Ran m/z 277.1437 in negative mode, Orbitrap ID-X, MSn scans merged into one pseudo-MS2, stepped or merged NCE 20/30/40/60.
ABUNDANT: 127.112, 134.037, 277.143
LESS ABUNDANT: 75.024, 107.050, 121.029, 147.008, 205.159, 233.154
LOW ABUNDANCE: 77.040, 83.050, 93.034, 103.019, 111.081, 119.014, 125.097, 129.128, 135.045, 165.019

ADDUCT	[M-H]-
FORMULA	C16H22O4
SMILES	c1(C(=O)OCC(CC)CCCC)ccccc1C(=O)O
NAME	2-[(2~{S})-2-ethylhexoxy]carbonylbenzoic acid
REPORTED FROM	Eichhornia crassipes, Artemisia baldshuanica
